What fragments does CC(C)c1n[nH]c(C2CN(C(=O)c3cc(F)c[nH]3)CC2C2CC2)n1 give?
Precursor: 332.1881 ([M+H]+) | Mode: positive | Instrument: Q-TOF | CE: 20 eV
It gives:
above 30% of base peak at m/z 221.1768, 247.1561 [C13H19N4O+], 332.1896 [C17H23FN5O+].
5-30% at m/z 204.1507, 218.1302 [C12H16N3O+].
below 5% at m/z 190.1349, 192.1502.
CCS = 180.1
